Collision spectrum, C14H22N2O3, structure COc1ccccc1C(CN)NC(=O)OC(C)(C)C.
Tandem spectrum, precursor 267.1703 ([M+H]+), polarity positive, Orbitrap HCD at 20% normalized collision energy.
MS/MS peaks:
150.0912 <1.00> [C9H12NO+] 167.1180 <0.12> [C9H15N2O+] 211.1079 <0.10> [C10H15N2O3+]
